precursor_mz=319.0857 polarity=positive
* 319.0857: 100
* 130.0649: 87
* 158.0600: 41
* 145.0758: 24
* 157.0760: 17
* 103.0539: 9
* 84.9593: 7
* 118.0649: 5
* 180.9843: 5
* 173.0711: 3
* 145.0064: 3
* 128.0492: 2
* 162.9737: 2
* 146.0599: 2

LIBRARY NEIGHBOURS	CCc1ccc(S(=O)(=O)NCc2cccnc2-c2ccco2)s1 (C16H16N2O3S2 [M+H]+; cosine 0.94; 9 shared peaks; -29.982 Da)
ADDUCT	[M+H]+
NEUTRAL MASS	318.0787
FORMULA	C14H14N4O3S
SMILES	O=S(=O)(NCc1cccnc1-c1ccco1)c1cnn(C)c1
INSTRUMENT	Orbitrap ID-X
COLLISION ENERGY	stepped or merged NCE 20/45/60
